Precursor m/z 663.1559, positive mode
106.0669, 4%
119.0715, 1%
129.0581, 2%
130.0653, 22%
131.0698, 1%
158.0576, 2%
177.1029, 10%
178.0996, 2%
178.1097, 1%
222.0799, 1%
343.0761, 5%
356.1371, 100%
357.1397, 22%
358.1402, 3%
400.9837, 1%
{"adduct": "[2M+Na]+", "formula": "C15H16N2O4S", "fragments": "130.0653 C9H8N+", "rdbe": "9", "smiles": "CCNS(=O)(=O)c1ccc2c(c1)N(C(=O)c1ccco1)CC2", "instrument": "Bruker timsTOF Pro 2", "collision_energy": "60 eV", "ccs": "242.2"}
